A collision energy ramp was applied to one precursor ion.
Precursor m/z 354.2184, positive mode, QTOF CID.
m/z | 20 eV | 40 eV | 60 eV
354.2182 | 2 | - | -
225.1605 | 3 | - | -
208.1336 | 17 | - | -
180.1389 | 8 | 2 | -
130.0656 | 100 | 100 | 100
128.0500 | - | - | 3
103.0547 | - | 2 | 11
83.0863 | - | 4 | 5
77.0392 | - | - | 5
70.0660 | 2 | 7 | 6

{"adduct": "[M+H]+", "formula": "C21H27N3O2", "smiles": "O=C(NCc1cc2ccccc2[nH]1)C1CCCN1C(=O)C1CCCCC1"}
